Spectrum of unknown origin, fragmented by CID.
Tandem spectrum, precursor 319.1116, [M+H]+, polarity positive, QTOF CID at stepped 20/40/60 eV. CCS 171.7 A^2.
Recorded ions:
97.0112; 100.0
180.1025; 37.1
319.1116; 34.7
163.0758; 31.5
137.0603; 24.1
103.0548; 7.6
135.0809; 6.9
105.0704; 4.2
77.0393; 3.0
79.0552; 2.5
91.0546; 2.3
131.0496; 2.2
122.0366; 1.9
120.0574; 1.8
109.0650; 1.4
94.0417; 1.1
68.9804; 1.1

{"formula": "C16H18N2O3S", "smiles": "COc1cccc2c1OCC(NC(=O)NCc1cccs1)C2", "name": "1-(8-methoxy-3,4-dihydro-2H-1-benzopyran-3-yl)-3-[(thiophen-2-yl)methyl]urea"}
